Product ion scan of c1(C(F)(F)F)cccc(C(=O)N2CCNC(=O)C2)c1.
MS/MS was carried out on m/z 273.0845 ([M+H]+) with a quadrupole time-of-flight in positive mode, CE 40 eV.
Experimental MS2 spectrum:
moz <- c(145.027, 173.022, 216.064)
height <- c(40, 100, 29)
CCS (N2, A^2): 160.1
